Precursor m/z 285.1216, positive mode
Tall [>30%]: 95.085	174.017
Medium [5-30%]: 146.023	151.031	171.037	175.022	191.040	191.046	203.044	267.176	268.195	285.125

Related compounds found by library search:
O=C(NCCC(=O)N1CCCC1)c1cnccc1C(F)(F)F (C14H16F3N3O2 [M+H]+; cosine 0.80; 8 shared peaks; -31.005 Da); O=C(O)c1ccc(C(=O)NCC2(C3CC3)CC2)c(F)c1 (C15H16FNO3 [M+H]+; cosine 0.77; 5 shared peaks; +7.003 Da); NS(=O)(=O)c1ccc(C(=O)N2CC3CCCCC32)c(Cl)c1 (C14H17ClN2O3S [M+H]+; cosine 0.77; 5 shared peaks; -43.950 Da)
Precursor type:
[M+H-H2O]+
Neutral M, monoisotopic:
302.1242
Formulas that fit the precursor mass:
C14H17F3N2O2 (+2.2 ppm), C13H22ClF3O2 (-3.8 ppm), C12H22N4OS2 (+4.6 ppm); 38 CHNOPSFCl formulas within 10 ppm
Which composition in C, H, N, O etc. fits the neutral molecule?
C14H17F3N2O2
Proposed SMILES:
O=C(NCC(O)C1CCCC1)c1cccnc1C(F)(F)F
Which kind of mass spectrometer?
Bruker timsTOF Pro 2
Collision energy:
20 eV
CCS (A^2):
164.1
